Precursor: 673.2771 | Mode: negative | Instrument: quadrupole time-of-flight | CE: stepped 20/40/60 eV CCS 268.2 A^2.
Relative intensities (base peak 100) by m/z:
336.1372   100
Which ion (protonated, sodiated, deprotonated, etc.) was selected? [2M-H]-
What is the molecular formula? C19H19N3O3
Double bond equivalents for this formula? 12
